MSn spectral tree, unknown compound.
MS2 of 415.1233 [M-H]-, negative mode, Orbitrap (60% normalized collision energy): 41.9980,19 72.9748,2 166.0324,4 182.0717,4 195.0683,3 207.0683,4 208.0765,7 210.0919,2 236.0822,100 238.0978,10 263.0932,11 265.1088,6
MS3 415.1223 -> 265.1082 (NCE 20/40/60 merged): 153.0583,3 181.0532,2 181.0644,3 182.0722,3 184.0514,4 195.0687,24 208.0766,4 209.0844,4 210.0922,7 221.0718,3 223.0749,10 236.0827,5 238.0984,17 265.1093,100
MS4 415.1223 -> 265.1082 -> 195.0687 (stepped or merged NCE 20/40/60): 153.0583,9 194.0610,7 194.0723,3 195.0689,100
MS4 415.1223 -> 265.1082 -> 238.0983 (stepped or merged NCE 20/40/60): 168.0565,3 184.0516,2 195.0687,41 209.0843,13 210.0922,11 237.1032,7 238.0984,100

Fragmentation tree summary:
C23H19N4O2S- -(C8H6OS)-> C15H13N4O- -(C4H6O)-> C11H7N4-
C23H19N4O2S- -(C8H6OS)-> C15H13N4O- -(CHN)-> C14H12N3O-
What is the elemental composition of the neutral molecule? C23H20N4O2S
SMILES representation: O=C(CSc1ccccc1)N1CCc2nc3cc(-c4ccccc4)[nH]n3c(=O)c2C1
